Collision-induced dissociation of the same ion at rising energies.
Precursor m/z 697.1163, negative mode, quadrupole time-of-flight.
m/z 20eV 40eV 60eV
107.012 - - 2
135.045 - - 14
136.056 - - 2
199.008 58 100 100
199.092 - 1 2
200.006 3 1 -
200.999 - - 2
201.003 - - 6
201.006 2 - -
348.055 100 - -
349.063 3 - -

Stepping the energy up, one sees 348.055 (C16H14NO6S-) lose its lead to 199.008 (C8H7O4S-).
What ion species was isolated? [2M-H]-. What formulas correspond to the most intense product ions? 348.055 C16H14NO6S-; 199.008 C8H7O4S-; 135.045 C8H7O2-. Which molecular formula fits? C16H15NO6S. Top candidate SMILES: O=C(O)C(NS(=O)(=O)c1ccc2c(c1)OCCO2)c1ccccc1.
